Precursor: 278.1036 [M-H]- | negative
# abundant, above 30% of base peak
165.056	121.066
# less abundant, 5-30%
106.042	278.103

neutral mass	279.1107
candidate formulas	C14H17NO5 (+0.7 ppm), C15H13N5O (-4.1 ppm), C13H18N3O2P (-10.0 ppm); 18 CHNOPSFCl formulas within 10 ppm
formula	C14H17NO5
fragments	121.066 C8H9O-; 106.042 C7H6O-
groups	carboxylic acid, amide, methoxy, benzene ring, morpholine
smiles	COc1ccc(C(=O)N2CCOCC2C(=O)O)c(C)c1
name	4-(4-methoxy-2-methylbenzoyl)morpholine-3-carboxylic acid
instrument	Bruker timsTOF Pro 2
collision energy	stepped 20/40/60 eV
ccs	176.8
